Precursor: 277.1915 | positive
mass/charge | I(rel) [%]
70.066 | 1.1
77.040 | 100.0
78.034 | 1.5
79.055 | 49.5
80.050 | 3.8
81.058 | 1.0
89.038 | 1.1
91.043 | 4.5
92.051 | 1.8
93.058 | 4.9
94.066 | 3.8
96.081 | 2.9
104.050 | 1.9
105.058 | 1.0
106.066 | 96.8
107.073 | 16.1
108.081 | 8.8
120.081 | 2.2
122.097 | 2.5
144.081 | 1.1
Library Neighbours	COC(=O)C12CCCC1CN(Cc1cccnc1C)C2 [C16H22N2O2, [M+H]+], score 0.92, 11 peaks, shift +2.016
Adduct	[M+H]+
Candidate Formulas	C16H24N2O2 (+1.6 ppm), C15H29ClO2 (-5.0 ppm), C9H21FN8O (+7.2 ppm); 7 CHNOPSFCl formulas within 10 ppm
Formula	C16H24N2O2
Precursor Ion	C16H25N2O2+
Fragments	108.081 C7H10N+, 107.073 C7H9N+, 106.066 C7H8N+, 79.055 C6H7+, 77.040 C6H5+
Groups	alcohol, tertiary amine, pyridine, pyrrolidine
Smiles	Cc1cncc(CN2CCCC2C2COCCC2O)c1
Name	3-{1-[(5-methylpyridin-3-yl)methyl]pyrrolidin-2-yl}oxan-4-ol
Instrument	Bruker timsTOF Pro 2
Collision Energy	60 eV
Ccs	165.0
